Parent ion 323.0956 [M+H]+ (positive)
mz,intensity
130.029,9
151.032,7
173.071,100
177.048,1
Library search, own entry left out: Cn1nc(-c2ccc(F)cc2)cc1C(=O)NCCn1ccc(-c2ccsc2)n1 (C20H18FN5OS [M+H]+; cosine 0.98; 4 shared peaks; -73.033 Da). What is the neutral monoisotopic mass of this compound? 322.0888. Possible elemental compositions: C8H18Cl2F2N6O (-1.2 ppm), C17H14N4OS (-1.6 ppm), C10H17F3O8 (+2.4 ppm), C11H19ClF4N2S (-3.2 ppm); 32 CHNOPSFCl formulas within 5 ppm. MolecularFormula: C17H14N4OS. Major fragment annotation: 173.071 C10H9N2O+, 151.032 C7H7N2S+, 130.029 C8H4NO+. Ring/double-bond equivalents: 13. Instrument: Orbitrap ID-X. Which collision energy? 30% (normalized).
